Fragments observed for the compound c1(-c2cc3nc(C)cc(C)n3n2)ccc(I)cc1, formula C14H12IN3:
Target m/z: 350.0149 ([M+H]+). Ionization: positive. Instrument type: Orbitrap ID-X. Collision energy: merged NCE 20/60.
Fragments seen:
mz,intensity
350.014,100
223.110,46
147.079,11
81.045,9
222.103,9
76.031,4
80.049,4
142.053,4
208.087,3
196.099,3
53.039,2
